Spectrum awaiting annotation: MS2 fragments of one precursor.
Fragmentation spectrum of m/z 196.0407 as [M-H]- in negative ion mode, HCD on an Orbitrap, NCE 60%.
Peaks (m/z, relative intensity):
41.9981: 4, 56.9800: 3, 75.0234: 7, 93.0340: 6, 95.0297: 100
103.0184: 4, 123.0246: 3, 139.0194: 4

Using [M-H]-, the arithmetic 196.0407 + 1.0073 gives 197.0480 Da for M.
Considering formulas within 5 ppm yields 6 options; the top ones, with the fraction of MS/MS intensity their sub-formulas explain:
C4H9ClFN5O +0.1 ppm, 21%
C12H7NO2 +1.5 ppm, 16%
C7H10F3NS -3.2 ppm, 79%
C9H8FNO3 -4.3 ppm, 98%
Flag: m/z 103.0184 has no C7H10F3NS-derived formula; C9H8FNO3 gives C7H3O-.
C9H8FNO3 was retained as the molecular formula: -4.3 ppm, RDBE 6, best fragment agreement.
Given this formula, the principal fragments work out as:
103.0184 C7H3O-, loss of C2H4FNO2
95.0297 C6H4F-, loss of C3H3NO3
75.0234 C6H3-, loss of C3H4FNO3
41.9981 CNO-, loss of C8H7FO2; cyanate
Interpreted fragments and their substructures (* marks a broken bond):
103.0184 *C(=O)c1ccc(*)cc1
95.0297 *c1ccc(F)cc1
75.0234 *c1ccc(*)cc1
Confirmed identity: p-Fluorohippuric acid, C9H8FNO3, O=C(O)CNC(=O)c1ccc(F)cc1
